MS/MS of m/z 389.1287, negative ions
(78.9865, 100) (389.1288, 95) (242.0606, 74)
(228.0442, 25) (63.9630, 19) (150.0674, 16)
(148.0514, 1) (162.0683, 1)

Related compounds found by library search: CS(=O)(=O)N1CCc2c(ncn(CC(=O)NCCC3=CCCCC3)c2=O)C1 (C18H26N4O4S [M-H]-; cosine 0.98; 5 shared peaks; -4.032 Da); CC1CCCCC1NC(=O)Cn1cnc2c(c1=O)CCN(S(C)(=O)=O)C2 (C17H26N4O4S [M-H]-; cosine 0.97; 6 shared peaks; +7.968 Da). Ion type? [M-H]-. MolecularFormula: C18H22N4O4S. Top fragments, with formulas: 242.0606 C9H12N3O3S-, 228.0442 C8H10N3O3S-, 150.0674 C7H8N3O-, 78.9865 CH3O2S-, 63.9630 O2S-. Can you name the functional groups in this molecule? amide, sulfonamide, benzene ring, pyrimidine. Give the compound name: 2-{7-methanesulfonyl-4-oxo-3H,4H,5H,6H,7H,8H-pyrido[3,4-d]pyrimidin-3-yl}-N-[(2-methylphenyl)methyl]acetamide. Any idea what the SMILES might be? Cc1ccccc1CNC(=O)Cn1cnc2c(c1=O)CCN(S(C)(=O)=O)C2. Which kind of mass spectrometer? Bruker timsTOF Pro 2. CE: 20/40/60 eV combined. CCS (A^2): 190.8.
